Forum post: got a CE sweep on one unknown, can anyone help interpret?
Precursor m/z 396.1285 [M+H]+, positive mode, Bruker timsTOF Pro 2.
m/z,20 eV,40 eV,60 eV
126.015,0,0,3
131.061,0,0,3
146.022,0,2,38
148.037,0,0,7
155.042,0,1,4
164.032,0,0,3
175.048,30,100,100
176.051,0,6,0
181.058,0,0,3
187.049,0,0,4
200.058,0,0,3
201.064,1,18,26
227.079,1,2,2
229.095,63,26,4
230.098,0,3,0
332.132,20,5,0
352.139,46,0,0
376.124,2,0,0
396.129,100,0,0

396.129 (C17H17F3N5O3+) is most intense at low collision energy but is overtaken by 175.048 (C7H6F3N2+) at high collision energy.
Q: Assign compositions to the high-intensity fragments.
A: 352.139 C16H17F3N5O+; 229.095 C11H12F3N2+; 201.064 C9H8F3N2+; 175.048 C7H6F3N2+; 146.022 C6H3F3N+
Q: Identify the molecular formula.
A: C17H16F3N5O3
Q: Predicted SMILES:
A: O=C(O)c1cnc(C(=O)NC2CCN(c3ccc(C(F)(F)F)cn3)CC2)cn1
